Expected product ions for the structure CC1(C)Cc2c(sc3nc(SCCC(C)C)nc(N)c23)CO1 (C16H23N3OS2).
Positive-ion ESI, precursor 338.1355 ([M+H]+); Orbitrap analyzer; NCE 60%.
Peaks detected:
43.0542 3 C3H7+
151.0322 100
189.0479 3 C10H9N2S+
210.0153 86 C8H8N3S2+
268.0571 22 C11H14N3OS2+
280.0936 5 C13H18N3S2+
